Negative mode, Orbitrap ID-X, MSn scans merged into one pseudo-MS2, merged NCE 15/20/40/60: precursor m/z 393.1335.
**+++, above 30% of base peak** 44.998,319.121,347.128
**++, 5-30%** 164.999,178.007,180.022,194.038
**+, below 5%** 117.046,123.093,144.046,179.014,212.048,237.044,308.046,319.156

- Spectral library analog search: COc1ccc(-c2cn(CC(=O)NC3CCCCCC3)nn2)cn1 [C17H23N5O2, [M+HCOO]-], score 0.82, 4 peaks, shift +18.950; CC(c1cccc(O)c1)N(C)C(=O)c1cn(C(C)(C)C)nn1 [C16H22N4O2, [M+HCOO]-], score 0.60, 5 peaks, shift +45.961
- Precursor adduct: [M+HCOO]-
- What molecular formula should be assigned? C17H21ClN4O2
- What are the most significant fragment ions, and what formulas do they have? 347.128 C17H20ClN4O2-
- Precursor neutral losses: CH2O2 (formic acid from the adduct) to 347.128
- Which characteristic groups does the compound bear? amide; methoxy; benzene ring; aryl chloride
- Structure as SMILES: COc1cc(-c2cn(CC(=O)NC3CCCCC3)nn2)ccc1Cl
